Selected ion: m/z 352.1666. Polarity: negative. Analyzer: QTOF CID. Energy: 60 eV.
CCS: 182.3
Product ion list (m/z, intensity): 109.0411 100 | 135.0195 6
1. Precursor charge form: [M-H]-
2. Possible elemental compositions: C20H23N3O3 (-0.2 ppm), C8H23F4N9S (+1.6 ppm), C14H24N7O2P (+2.7 ppm); 47 CHNOPSFCl formulas within 10 ppm
3. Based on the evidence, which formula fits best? C20H23N3O3
4. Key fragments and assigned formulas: 135.0195 C6H3N2O2-, 109.0411 C5H5N2O-
5. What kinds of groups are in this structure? amide, benzene ring, pyridine, piperidine
6. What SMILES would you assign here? n1cccc(O)c1NC(=O)C1CCCCN1C(=O)c1cc(C)cc(C)c1
